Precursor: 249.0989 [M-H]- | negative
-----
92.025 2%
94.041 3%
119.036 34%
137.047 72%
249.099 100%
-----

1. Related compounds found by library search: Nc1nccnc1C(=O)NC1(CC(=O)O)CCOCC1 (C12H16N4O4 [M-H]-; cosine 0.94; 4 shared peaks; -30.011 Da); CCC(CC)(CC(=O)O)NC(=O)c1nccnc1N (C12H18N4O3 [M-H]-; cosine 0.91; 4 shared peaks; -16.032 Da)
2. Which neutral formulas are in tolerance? C9H16F2N4S (-0.8 ppm), C11H14N4O3 (-1.7 ppm), C11H17ClF2N2 (+5.4 ppm), C9H13F3N4O (+8.1 ppm), C10H19ClN2O3 (-9.0 ppm); 12 CHNOPSFCl formulas within 10 ppm
3. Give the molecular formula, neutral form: C11H14N4O3
4. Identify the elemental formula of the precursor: C11H13N4O3-
5. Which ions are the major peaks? 137.047 C5H5N4O-, 119.036 C5H3N4-, 94.041 C4H4N3-
6. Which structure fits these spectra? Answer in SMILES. Nc1nccnc1C(=O)NC1CCCC1C(=O)O
7. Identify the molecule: rac-(1R,2S)-2-(3-aminopyrazine-2-amido)cyclopentane-1-carboxylic acid
8. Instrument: Bruker timsTOF Pro 2
9. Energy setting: 20/40/60 eV combined
10. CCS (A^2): 222.3
